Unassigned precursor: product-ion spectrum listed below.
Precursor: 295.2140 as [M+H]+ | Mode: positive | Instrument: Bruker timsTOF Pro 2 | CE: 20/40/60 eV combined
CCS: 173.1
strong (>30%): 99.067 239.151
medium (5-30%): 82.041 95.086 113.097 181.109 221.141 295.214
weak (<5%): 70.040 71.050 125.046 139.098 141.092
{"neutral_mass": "294.2056", "precursor_ion": "C15H27N4O2+", "fragments": "239.151 C11H19N4O2+, 221.141 C11H17N4O+, 99.067 C3H7N4+", "neutral_losses": "C4H8 (butene) to 239.151", "formula": "C15H26N4O2", "rdbe": "5", "groups": "amide", "smiles": "CCC1OCCCC1C(=O)NCc1ncnn1C(C)(C)C"}
